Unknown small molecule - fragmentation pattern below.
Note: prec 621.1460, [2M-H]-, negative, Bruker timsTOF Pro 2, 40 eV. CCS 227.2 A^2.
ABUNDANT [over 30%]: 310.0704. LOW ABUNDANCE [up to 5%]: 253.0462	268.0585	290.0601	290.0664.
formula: C15H12F3NO3
groups: amide, phenol, benzene ring, aryl fluoride
smiles: CN(Cc1cc(F)c(F)c(F)c1)C(=O)c1cc(O)cc(O)c1
